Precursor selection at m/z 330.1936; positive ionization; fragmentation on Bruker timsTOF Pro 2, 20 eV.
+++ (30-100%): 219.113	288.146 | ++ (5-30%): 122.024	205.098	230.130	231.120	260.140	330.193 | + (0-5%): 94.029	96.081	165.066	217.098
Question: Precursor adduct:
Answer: [M+H]+
Question: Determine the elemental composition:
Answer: C17H23N5O2
Question: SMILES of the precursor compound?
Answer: CC(C)Oc1cccc(C(=O)N2CCCC(Cn3ccnn3)C2)n1
Question: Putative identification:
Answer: 2-(propan-2-yloxy)-6-{3-[(1H-1,2,3-triazol-1-yl)methyl]piperidine-1-carbonyl}pyridine
